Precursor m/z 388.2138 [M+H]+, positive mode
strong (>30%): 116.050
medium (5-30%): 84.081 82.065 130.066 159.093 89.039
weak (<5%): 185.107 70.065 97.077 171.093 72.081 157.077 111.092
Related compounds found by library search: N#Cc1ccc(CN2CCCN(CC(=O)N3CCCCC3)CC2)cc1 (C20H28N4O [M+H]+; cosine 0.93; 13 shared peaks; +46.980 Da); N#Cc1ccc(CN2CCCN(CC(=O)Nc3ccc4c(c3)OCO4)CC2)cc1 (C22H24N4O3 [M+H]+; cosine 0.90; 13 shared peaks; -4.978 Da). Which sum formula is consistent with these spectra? C23H25N5O. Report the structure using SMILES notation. Cc1cccc(-c2noc(CN3CCCN(Cc4ccc(C#N)cc4)CC3)n2)c1. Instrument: Bruker timsTOF Pro 2. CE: 60 eV. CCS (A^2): 195.4.
